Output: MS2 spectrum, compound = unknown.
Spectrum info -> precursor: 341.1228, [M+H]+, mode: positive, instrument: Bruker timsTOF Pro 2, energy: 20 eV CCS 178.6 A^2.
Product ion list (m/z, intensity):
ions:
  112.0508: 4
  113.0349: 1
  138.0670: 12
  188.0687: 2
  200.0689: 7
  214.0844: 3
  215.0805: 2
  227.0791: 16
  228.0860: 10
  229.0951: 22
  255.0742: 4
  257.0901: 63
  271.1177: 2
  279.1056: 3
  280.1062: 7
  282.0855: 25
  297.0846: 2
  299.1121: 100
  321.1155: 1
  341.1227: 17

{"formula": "C15H15F3N4O2", "smiles": "Cc1nc(C(=O)N2CCN(c3cccc(C(F)(F)F)c3)CC2)no1"}
